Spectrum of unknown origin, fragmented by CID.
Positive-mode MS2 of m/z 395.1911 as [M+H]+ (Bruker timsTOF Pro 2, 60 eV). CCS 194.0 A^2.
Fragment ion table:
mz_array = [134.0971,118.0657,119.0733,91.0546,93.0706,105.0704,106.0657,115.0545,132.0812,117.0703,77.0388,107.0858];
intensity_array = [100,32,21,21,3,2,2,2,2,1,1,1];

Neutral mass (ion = [M+H]+): 395.1911 - 1.0073 = 394.1838 Da.
Accurate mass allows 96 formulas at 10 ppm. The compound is C22H26N4OS (+2.8 ppm, 12 rings plus double bonds).
Peak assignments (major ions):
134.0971 C9H12N+, loss of C13H15N3OS
119.0733 C8H9N+, loss of C14H18N3OS
118.0657 C8H8N+, loss of C14H19N3OS
91.0546 C7H7+, loss of C15H20N4OS; benzyl/tropylium
Structural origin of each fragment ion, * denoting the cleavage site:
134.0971 *Cc1ccccc1N(C)C
119.0733 *c1ccccc1N(C)C
118.0657 *c1ccccc1N(C)C
91.0546 *Cc1ccccc1*
Result: N-({4-[({[2-(dimethylamino)phenyl]methyl}(methyl)amino)methyl]-1,3-thiazol-2-yl}methyl)benzamide | C22H26N4OS | CN(Cc1csc(CNC(=O)c2ccccc2)n1)Cc1ccccc1N(C)C
